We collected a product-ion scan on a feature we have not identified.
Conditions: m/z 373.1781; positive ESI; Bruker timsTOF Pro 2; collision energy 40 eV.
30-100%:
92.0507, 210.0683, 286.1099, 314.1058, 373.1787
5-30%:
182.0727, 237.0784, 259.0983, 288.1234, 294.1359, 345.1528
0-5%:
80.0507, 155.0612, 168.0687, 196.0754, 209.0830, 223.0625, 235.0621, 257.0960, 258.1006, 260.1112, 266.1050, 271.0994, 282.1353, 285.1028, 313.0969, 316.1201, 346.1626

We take [M+H]+, so the intact neutral weighs 373.1781 - 1.0073 = 372.1708 Da.
77 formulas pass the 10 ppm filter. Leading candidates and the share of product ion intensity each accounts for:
C18H29FN2OS2 +0.8 ppm, 83%
C19H25N4O2P -1.9 ppm, 88%
C21H20N6O +2.6 ppm, 96%
Assigned: C21H20N6O; ppm error +2.6; rings + double bonds 15.
Interpretation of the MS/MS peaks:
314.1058 C18H12N5O+, loss of C3H9N
294.1359 C16H16N5O+, loss of C5H5N
288.1234 C17H14N5+, loss of C4H7NO
286.1099 C17H12N5+, loss of C4H9NO
237.0784 C13H9N4O+, loss of C8H12N2
209.0830 C12H9N4+, loss of C9H12N2O
92.0507 C6H6N+, loss of C15H15N5O
The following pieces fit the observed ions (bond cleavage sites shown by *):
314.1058 *C(=O)c1cc(-c2cccnc2)nc2c1cnn2Cc1cccnc1
288.1234 *c1cc(-c2cccnc2)nc2c1cnn2Cc1cccnc1
286.1099 *c1cc(-c2cccnc2)nc2c1cnn2Cc1cccnc1
92.0507 *Cc1cccnc1
Assigned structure CCN(C)C(=O)c1cc(-c2cccnc2)nc2c1cnn2Cc1cccnc1; molecular formula C21H20N6O.
